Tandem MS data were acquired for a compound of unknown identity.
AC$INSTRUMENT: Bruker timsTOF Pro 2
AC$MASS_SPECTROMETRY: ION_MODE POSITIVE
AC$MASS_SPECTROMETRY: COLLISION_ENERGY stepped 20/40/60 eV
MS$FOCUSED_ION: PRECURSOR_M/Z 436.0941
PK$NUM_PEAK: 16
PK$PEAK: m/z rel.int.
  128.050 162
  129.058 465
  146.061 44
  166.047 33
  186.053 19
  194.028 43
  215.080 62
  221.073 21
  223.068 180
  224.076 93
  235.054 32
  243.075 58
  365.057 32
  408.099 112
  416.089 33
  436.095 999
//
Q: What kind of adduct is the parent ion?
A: [M+H]+
Q: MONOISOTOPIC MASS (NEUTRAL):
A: 435.0864
Q: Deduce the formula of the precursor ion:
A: C20H17F3N3O3S+
Q: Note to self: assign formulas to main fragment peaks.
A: 416.089 C20H16F2N3O3S+, 408.099 C19H17F3N3O2S+, 243.075 C11H10F3N2O+, 215.080 C10H10F3N2+, 166.047 C9H6F2N+
Q: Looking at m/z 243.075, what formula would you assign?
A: C11H10F3N2O+
Q: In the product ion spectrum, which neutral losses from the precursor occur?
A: FH (hydrogen fluoride) to 416.089, CO (carbon monoxide) to 408.099
Q: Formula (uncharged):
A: C20H16F3N3O3S
Q: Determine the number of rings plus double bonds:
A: 13
Q: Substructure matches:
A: lactam; sulfonamide; benzene ring; pyridine; piperazine; trifluoromethyl
Q: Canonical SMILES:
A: O=C1NCCN(S(=O)(=O)c2cccc3ncccc23)C1c1ccc(C(F)(F)F)cc1
Q: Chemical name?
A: 4-(quinoline-5-sulfonyl)-3-[4-(trifluoromethyl)phenyl]piperazin-2-one
